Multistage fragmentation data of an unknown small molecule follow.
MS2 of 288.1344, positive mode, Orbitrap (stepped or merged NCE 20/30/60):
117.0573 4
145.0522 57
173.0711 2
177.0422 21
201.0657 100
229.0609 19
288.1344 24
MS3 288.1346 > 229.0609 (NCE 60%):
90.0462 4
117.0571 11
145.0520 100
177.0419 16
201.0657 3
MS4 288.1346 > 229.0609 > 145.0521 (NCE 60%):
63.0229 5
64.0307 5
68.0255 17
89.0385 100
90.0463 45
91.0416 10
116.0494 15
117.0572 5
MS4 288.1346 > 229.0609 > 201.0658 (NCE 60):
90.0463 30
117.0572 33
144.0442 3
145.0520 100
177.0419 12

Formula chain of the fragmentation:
C15H18N3O3+ -(C3H9N)-> C12H9N2O3+ -(C3H2NO2)-> C9H7NO+
C15H18N3O3+ -(C3H9N)-> C12H9N2O3+ -(CO)-> C11H9N2O2+
Which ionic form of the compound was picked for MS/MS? [M+H]+
Molecular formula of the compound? C15H17N3O3
Can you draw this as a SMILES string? o1cccc1-c1cc(C(=O)NCC(=O)NC(C)C)ccn1
